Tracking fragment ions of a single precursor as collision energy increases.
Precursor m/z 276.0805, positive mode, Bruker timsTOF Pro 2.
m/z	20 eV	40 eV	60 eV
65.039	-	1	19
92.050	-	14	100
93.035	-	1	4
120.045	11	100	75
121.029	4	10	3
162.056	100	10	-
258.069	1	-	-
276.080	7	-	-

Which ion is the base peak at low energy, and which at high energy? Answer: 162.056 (C9H8NO2+) and 92.050 (C6H6N+), respectively.
How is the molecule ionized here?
[M+H]+
Write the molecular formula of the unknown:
C13H13N3O2S
Predicted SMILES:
CC(=O)Nc1ccc(C(=O)Nc2ncc(C)s2)cc1
Name:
4-acetamido-N-(5-methyl-1,3-thiazol-2-yl)benzamide
